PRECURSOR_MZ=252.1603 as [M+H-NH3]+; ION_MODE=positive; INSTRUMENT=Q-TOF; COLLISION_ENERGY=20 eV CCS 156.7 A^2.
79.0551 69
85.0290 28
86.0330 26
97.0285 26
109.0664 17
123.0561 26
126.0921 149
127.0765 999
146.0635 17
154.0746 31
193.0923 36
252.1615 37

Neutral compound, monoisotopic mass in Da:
268.1787
So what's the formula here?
C14H24N2O3
What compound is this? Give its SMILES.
C(=O)(CCC1CCCO1)NC1CCCC(C(N)=O)C1
Best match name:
3-[3-(oxolan-2-yl)propanamido]cyclohexane-1-carboxamide
